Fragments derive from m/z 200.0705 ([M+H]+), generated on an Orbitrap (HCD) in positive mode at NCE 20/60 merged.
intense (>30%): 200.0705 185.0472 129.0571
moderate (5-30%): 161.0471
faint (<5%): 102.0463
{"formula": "C12H9NO2", "name": "Dictamnine", "smiles": "c12ccccc1nc1occc1c2OC", "reported_from": "Dictamnus dasycarpus, Ruta graveolens, Dictamnus albus, among others"}
